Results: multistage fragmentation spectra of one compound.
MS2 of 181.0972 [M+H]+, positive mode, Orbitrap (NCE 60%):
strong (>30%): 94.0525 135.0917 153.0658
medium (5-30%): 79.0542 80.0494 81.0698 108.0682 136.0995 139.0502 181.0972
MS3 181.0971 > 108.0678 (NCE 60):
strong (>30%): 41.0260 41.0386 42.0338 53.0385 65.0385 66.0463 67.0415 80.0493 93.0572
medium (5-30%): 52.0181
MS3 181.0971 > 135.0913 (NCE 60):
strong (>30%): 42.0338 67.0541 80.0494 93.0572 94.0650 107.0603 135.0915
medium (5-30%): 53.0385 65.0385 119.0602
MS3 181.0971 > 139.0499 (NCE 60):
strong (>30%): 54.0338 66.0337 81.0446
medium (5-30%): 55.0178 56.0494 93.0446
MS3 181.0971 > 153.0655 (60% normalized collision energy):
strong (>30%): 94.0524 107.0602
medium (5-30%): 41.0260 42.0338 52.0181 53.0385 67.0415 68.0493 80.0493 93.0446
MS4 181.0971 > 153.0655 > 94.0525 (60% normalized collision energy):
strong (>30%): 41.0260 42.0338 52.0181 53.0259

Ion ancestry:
C9H13N2O2+ -(C3H5O2)-> C6H8N2+
C9H13N2O2+ -(CH2O2)-> C8H11N2+
C9H13N2O2+ -(C3H6)-> C6H7N2O2+
C9H13N2O2+ -(C2H4)-> C7H9N2O2+ -(C2H3O2)-> C5H6N2+
FORMULA: C9H12N2O2
SMILES: [nH]1c[n+](CC(=O)[O-])c2c1CCCC2
NAME: 2-(4,5,6,7-tetrahydro-1H-1,3-benzodiazol-1-yl)acetic acid
